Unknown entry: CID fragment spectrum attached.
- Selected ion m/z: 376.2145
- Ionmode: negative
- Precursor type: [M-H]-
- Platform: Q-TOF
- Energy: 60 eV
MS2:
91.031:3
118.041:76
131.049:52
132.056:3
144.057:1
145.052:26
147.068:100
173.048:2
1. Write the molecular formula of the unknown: C22H27N5O
2. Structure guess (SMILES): CC(C(=O)NCc1nc2cccnc2[nH]1)N1CCC(Cc2ccccc2)CC1
